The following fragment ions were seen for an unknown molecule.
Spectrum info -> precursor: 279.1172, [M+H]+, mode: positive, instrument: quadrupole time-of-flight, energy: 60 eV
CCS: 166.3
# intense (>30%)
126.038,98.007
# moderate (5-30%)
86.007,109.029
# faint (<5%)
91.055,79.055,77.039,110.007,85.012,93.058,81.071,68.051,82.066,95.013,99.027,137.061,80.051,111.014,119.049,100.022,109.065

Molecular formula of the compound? C14H18N2O2S. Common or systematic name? 3-(propan-2-yl)-N-[2-(1,3-thiazol-2-yl)propan-2-yl]furan-2-carboxamide. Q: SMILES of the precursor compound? c1(C(C)(C)NC(=O)c2occc2C(C)C)nccs1.
